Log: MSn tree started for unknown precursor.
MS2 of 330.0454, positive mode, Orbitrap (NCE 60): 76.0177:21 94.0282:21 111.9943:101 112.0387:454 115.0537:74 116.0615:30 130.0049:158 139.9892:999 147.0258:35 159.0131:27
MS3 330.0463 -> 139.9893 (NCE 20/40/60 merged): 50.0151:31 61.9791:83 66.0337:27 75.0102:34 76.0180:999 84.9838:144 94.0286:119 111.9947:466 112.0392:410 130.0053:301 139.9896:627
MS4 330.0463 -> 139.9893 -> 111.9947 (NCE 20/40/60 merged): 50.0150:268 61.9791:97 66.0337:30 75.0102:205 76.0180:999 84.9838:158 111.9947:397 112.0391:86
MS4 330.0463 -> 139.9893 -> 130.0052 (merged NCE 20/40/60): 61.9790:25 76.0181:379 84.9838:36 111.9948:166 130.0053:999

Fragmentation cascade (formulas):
C16H13ClN3OS+ -(C10H10N2S)-> C6H3ClNO+ -(CO)-> C5H3ClN+
Adduct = [M+H]+
Formula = C16H12ClN3OS
Smiles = Cc1sc(NC(=O)c2cccnc2Cl)nc1-c1ccccc1
